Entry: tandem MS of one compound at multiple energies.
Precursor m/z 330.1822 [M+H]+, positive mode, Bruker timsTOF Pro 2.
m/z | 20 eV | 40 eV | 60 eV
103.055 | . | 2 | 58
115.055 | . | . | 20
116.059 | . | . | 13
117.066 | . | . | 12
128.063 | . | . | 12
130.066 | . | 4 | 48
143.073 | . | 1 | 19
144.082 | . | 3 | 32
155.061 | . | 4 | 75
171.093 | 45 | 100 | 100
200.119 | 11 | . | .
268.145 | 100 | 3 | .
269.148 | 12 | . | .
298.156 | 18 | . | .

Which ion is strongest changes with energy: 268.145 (C16H18N3O+) at the low end, 171.093 (C11H11N2+) at the high end.
- Peak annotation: 298.156 C17H20N3O2+, 268.145 C16H18N3O+, 200.119 C12H14N3+, 171.093 C11H11N2+, 155.061 C10H7N2+, 144.082 C10H10N+, 143.073 C10H9N+, 130.066 C9H8N+
- Which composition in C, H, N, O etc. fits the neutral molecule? C18H23N3O3
- SMILES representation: COC1(C(=O)NCc2cccc(-c3cnn(C)c3)c2)CCOCC1
